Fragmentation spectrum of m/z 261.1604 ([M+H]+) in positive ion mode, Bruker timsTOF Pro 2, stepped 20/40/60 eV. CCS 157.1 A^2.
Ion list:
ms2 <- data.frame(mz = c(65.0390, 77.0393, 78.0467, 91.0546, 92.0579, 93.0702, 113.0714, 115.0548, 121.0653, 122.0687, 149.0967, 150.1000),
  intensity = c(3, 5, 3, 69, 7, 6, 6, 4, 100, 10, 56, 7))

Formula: C15H20N2O2
Smiles: C#CCNC(=O)N(C)C(C)Cc1ccccc1OC
